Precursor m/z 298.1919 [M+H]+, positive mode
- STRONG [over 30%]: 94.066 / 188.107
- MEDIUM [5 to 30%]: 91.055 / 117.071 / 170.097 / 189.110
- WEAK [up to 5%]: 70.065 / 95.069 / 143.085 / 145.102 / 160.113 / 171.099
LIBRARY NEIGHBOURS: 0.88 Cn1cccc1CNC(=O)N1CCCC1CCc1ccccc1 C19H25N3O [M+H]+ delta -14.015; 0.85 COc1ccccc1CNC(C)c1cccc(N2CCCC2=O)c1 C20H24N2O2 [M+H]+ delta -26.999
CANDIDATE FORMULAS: C18H23N3O (+1.7 ppm), C12H28ClN3O3 (+9.1 ppm), C15H27N3OS (-9.6 ppm); 16 CHNOPSFCl formulas within 10 ppm
FORMULA: C18H23N3O
FRAGMENTS: 188.107 C12H14NO+, 170.097 C12H12N+, 117.071 C9H9+, 94.066 C6H8N+, 91.055 C7H7+
RDBE: 9
SMILES: Cn1ccc(CNC(=O)N2CCCC2Cc2ccccc2)c1
INSTRUMENT: Bruker timsTOF Pro 2
COLLISION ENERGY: 40 eV
CCS: 168.7
